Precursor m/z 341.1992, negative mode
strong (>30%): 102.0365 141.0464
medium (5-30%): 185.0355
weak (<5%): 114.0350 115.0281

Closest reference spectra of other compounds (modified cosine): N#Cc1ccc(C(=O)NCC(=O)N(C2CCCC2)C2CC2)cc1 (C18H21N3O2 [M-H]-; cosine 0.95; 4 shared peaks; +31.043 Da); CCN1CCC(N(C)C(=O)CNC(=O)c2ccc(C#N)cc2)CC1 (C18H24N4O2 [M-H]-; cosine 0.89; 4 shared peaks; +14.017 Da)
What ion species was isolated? [M-H]-
Formulas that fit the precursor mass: C17H31N2O3P (-2.2 ppm), C19H26N4O2 (+2.6 ppm), C15H32ClFN2O3 (-6.1 ppm), C12H23FN10O (+7.1 ppm); 33 CHNOPSFCl formulas within 10 ppm
Which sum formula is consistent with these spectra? C19H26N4O2
Which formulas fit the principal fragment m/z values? 185.0355 C10H5N2O2-, 141.0464 C9H5N2-, 102.0365 C7H4N-
Candidate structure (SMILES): CCN1CCC(N(C)C(=O)CNC(=O)c2ccc(C#N)cc2)C(C)C1
Instrument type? Bruker timsTOF Pro 2
CE: 40 eV
CCS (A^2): 185.2
